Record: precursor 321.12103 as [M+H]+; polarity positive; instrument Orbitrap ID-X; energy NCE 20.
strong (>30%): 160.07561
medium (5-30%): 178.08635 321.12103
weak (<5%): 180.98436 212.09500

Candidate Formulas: C17H15F3N2O (+0.3 ppm), C9H17ClF4N6 (-0.6 ppm), C15H20N4S2 (+2.5 ppm), C20H14F2N2 (+3.9 ppm); 28 CHNOPSFCl formulas within 5 ppm
Formula: C17H15F3N2O
Smiles: CC1(C)Nc2ccccc2C(=O)N1c1cccc(C(F)(F)F)c1
Name: 2,2-Dimethyl-3-[3-(trifluoromethyl)phenyl]-2,3-dihydro-4(1H)-quinazolinone
